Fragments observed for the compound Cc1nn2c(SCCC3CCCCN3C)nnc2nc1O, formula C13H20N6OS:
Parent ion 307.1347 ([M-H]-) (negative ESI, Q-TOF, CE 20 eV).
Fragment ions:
139.9792   0.04 / 140.9867   0.07
181.0060   0.32 [C5H3N5OS-] / 182.0142   0.11 [C5H4N5OS-]
266.1075   1.00 [C11H16N5OS-] / 307.1344   0.88 [C13H19N6OS-]
Ion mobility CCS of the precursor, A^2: 236.8
